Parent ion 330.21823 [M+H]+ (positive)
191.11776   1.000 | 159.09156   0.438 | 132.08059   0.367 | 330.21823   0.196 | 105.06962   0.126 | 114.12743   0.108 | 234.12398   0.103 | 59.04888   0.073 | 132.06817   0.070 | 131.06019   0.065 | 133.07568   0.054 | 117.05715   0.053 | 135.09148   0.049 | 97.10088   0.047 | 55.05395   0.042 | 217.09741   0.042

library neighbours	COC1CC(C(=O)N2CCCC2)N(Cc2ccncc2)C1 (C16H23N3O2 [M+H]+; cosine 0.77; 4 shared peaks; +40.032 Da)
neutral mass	329.2103
formula	C19H27N3O2
fragments	191.11776 C11H15N2O+; 159.09156 C10H11N2+; 132.08059 C9H10N+
groups	methoxy; urea; benzene ring; indole
smiles	COCCn1cc(NC(=O)NC2CCCCC2C)c2ccccc21
instrument	Orbitrap ID-X
collision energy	stepped or merged NCE 20/30/60
